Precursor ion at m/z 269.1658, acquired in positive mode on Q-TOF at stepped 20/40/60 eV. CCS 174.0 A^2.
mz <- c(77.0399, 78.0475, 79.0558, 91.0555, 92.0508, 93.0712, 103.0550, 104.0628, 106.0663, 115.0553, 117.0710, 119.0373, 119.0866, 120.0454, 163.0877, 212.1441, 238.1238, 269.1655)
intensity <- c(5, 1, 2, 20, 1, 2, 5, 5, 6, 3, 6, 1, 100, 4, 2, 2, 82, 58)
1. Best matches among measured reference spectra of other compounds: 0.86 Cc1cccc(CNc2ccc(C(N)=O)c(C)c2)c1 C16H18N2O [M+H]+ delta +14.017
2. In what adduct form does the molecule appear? [M+H]+
3. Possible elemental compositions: C9H22ClFN6 (+2.5 ppm), C16H25ClO (-3.2 ppm), C17H20N2O (+3.6 ppm), C12H26FO3P (-6.8 ppm); 14 CHNOPSFCl formulas within 10 ppm
4. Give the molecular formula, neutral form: C17H20N2O
5. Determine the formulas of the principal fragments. 238.1238 C16H16NO+, 119.0866 C9H11+, 91.0555 C7H7+
6. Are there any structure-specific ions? 91.0555 = benzyl/tropylium; 77.0399 = phenyl
7. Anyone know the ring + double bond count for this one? 9
8. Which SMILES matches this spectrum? CNC(=O)c1ccc(NCc2ccc(C)c(C)c2)cc1
